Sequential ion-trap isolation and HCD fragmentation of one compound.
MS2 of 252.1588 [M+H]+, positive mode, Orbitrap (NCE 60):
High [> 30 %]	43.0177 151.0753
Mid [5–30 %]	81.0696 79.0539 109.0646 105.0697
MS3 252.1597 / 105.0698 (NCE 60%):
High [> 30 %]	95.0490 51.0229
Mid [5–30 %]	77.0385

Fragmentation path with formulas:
C14H22NO3+, minus C6H13NO3 gives C8H9+
Question: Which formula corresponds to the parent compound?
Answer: C14H21NO3
Question: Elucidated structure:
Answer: Cc1oc(C(C)C)cc1C(=O)NCC1CCCO1
